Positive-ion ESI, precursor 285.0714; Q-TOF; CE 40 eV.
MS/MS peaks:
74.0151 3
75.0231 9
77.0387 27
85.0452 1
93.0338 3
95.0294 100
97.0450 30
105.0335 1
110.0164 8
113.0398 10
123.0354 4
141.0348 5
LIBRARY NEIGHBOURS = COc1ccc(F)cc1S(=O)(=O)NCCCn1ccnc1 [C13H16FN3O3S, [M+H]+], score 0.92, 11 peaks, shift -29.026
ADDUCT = [M+H]+
CANDIDATE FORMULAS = C7H8F4N6O2 (-1.3 ppm), C12H13FN2O3S (+3.6 ppm), C23H8 (+5.4 ppm); 49 CHNOPSFCl formulas within 10 ppm
FORMULA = C12H13FN2O3S
SMILES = c1(C)cc(C)n(S(=O)(=O)c2cc(F)ccc2OC)n1
NAME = 1-(5-fluoro-2-methoxybenzenesulfonyl)-3,5-dimethyl-1H-pyrazole
